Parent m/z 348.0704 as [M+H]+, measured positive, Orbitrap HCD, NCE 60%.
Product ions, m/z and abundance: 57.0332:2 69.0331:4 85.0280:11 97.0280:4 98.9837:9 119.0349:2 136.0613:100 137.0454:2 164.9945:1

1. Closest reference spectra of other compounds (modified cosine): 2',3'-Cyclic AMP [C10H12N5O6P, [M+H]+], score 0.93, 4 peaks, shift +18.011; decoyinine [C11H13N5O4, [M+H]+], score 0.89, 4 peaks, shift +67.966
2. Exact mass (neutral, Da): 347.0631
3. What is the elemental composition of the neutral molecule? C10H14N5O7P
4. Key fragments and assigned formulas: 136.0613 C5H6N5+, 98.9837 H4O4P+, 85.0280 C4H5O2+
5. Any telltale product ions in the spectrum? 136.0613 = protonated adenine
6. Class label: Nucleosides, nucleotides, and analogues > Ribonucleoside 3'-phosphates
7. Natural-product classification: Carbohydrates > Nucleosides
8. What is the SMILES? Nc1ncnc2c1ncn2C1OC(CO)C(OP(=O)(O)O)C1O
9. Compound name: 3'-Adenylic acid
